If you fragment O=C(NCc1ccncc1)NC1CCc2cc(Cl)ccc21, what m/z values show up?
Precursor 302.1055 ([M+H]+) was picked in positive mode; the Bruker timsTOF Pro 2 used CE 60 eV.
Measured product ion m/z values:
79.043 [10.0%][C5H5N+] 80.050 [23.1%][C5H6N+] 89.039 [4.4%][C7H5+] 92.050 [4.7%][C6H6N+] 93.058 [39.9%][C6H7N+] 107.061 [52.8%][C6H7N2+] 108.070 [9.9%][C6H8N2+] 115.055 [83.9%][C9H7+] 116.063 [100.0%][C9H8+] 135.056 [36.7%][C7H7N2O+] 149.016 [6.2%][C9H6Cl+] 151.032 [26.9%][C9H8Cl+]
